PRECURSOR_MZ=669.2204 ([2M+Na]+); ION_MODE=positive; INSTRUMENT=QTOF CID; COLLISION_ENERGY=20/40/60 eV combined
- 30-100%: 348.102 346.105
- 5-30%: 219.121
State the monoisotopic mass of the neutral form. 323.1149. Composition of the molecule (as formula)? C14H18ClN5O2. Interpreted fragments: 219.121 C9H16N4NaO+. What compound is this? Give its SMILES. O=C(NC1CCCCC1n1cc(CO)nn1)c1cc(Cl)c[nH]1.
